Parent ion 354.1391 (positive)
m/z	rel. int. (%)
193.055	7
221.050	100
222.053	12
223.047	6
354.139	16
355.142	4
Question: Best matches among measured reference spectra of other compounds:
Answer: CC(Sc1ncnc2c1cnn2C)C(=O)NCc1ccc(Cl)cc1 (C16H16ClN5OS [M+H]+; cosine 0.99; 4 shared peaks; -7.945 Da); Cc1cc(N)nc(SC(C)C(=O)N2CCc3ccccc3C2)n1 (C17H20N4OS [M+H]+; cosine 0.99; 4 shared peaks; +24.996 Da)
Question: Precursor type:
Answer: [M+H]+
Question: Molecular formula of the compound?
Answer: C18H19N5OS
Question: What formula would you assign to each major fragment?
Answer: 221.050 C9H9N4OS+, 193.055 C8H9N4S+
Question: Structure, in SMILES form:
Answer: c12ccccc1CC(C)N2C(=O)CSc1nnc2nc(C)cc(C)n12
Question: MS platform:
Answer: Bruker timsTOF Pro 2
Question: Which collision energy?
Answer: 20 eV
Question: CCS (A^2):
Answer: 185.6
